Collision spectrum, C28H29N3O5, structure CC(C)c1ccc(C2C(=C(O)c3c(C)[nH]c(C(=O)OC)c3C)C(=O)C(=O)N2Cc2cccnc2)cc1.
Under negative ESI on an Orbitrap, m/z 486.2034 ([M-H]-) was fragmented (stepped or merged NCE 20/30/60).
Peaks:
120.0444 30
137.0470 86
152.0704 999
315.1114 42
316.1195 73
454.1751 49
486.2011 76
